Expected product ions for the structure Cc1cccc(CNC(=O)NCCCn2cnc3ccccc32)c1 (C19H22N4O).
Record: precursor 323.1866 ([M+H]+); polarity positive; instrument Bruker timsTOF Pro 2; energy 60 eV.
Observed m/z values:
over 30%: 105.070 [C8H9+] | 5 to 30%: 77.038 [C6H5+]; 79.054 [C6H7+]; 103.054 [C8H7+] | up to 5%: 119.061 [C7H7N2+]
CCS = 173.0
